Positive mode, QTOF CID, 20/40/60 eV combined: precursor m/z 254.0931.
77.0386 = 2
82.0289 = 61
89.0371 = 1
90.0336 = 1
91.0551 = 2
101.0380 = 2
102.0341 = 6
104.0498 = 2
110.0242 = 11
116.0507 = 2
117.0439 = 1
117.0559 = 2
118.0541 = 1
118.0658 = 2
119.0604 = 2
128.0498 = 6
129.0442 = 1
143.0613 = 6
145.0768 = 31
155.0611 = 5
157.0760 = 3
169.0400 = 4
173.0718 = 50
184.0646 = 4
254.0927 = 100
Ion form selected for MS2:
[M+H-CH3OH]+
How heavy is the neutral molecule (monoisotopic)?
285.1113
Formula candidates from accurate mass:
C15H15N3O3 (+2.4 ppm), C12H19N3O3S (-9.4 ppm), C8H20FN5OS2 (+9.5 ppm); 28 CHNOPSFCl formulas within 10 ppm
Suggest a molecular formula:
C15H15N3O3
Assigned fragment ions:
173.0718 C10H9N2O+, 145.0768 C9H9N2+, 82.0289 C4H4NO+
Name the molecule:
N-(4-cyanophenyl)-N-(2-methoxyethyl)-3-methyl-1,2-oxazole-5-carboxamide
Output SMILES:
C(=O)(c1cc(C)no1)N(CCOC)c1ccc(C#N)cc1
